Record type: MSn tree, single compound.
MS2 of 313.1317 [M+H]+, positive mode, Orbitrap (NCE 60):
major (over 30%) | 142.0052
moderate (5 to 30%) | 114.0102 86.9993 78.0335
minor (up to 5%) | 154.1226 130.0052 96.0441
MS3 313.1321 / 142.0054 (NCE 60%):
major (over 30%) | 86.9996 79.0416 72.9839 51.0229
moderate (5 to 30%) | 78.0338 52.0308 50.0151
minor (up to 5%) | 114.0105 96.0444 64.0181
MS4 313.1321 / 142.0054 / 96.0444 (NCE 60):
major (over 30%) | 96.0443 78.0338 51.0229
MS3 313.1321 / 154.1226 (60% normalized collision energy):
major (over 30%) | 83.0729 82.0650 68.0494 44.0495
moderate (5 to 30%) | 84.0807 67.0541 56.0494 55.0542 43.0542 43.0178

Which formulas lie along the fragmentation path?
C15H22ClN2O3+, minus C9H17NO2 gives C6H5ClNO+
C15H22ClN2O3+, minus C6H6ClNO2 gives C9H16NO+
Which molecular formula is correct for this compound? C15H21ClN2O3. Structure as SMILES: O=C(O)C(C)(C)C1CCCN(C(=O)c2cc(Cl)cn2C)C1.
